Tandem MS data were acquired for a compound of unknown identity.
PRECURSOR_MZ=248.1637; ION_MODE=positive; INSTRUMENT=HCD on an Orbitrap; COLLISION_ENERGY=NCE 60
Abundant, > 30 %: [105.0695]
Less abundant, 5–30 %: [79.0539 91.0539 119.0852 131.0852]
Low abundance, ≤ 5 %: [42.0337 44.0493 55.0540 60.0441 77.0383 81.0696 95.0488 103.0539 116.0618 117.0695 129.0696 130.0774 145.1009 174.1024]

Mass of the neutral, [M+H]+ basis: 248.1637 - 1.0073 = 247.1564 Da
Filtering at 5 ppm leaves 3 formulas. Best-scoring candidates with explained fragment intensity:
C10H22ClN5 +0.2 ppm, 6%
C8H18FN7O +3.0 ppm, 27%
C15H21NO2 -3.3 ppm, 99%
Since C15H21NO2 explains more fragment intensity than any rival, it was chosen (-3.3 ppm, RDBE 6).
Given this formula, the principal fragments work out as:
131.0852 C10H11+, loss of C5H11NO2
119.0852 C9H11+, loss of C6H11NO2
105.0695 C8H9+, loss of C7H13NO2
103.0539 C8H7+, loss of C7H15NO2
91.0539 C7H7+, loss of C8H15NO2; benzyl/tropylium
79.0539 C6H7+, loss of C9H15NO2
Give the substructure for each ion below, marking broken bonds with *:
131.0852 *C(C)C(*)c1ccc(C)cc1
105.0695 *C(*)c1ccc(C)cc1
103.0539 *C(*)c1ccc(C)cc1
91.0539 *c1ccc(C)cc1
What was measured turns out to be Cc1ccc(C2C(C)CCCN2CC(=O)O)cc1, i.e. C15H21NO2.
